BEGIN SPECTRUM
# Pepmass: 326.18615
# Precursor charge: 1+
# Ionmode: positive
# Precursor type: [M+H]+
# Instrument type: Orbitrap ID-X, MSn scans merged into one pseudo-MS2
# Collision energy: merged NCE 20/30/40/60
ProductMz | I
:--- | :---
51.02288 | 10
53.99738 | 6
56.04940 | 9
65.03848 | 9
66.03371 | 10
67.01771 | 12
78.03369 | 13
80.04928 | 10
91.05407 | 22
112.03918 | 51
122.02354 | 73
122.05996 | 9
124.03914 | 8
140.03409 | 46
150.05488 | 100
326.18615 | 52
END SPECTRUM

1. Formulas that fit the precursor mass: C19H23N3O2 (-0.5 ppm), C10H25FN7O2P (-0.8 ppm), C13H29Cl2N5 (-3.5 ppm), C14H23F4N3O (+3.5 ppm); 13 CHNOPSFCl formulas within 5 ppm
2. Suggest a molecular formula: C19H23N3O2
3. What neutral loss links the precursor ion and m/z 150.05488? C11H16N2
4. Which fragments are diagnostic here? 91.05407 = benzyl/tropylium
5. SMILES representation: CCOc1ncccc1C(=O)N1CCN(Cc2ccccc2)CC1
